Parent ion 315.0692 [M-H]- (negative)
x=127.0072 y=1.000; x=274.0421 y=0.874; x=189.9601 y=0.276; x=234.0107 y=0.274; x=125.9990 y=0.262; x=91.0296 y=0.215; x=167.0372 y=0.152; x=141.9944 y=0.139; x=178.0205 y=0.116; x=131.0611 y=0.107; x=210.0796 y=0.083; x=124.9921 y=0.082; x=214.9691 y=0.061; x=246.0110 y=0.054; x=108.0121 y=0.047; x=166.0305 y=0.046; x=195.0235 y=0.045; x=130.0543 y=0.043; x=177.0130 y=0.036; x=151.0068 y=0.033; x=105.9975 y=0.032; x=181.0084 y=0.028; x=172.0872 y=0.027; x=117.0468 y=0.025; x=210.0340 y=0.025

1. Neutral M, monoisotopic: 316.0761
2. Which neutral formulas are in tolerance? C12H17ClN4O2S (+1.3 ppm), C17H14ClFN2O (-4.4 ppm), C19H18Cl2 (-6.6 ppm), C10H16ClF3N4S (+9.0 ppm); 71 CHNOPSFCl formulas within 10 ppm
3. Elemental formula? C12H17ClN4O2S
4. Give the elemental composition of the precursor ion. C12H16ClN4O2S-
5. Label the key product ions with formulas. 274.0421 C10H13ClN3O2S-, 189.9601 C5H3ClN2O2S-, 127.0072 C5H4ClN2-
6. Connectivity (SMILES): CCNc1ncc(S(=O)(=O)NC(CC)CC#N)cc1Cl
7. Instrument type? Bruker timsTOF Pro 2
8. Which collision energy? 40 eV
9. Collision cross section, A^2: 172.2
